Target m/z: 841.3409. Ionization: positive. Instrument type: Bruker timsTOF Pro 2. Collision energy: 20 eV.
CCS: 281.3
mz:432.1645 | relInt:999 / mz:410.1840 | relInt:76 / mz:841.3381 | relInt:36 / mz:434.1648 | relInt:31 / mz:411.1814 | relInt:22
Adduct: [2M+Na]+
Formula: C21H23N5O4
Fragments: 432.1645 C21H23N5NaO4+
